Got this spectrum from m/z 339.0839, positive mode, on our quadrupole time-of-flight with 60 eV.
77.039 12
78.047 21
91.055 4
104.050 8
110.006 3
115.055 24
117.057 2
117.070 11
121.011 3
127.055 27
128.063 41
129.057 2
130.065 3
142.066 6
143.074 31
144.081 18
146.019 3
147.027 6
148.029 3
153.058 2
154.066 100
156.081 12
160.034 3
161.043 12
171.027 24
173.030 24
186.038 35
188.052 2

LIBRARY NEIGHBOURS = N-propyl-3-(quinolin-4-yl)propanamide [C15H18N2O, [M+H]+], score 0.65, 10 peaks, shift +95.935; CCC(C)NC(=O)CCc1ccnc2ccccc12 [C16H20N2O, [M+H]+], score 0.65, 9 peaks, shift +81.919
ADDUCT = [M+H]+
FORMULA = C15H18N2O3S2
GROUPS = tertiary amine; aniline nitrogen; sulfonamide; benzene ring; morpholine; thiophene
SMILES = O=S(=O)(Nc1cccc(CN2CCOCC2)c1)c1cccs1
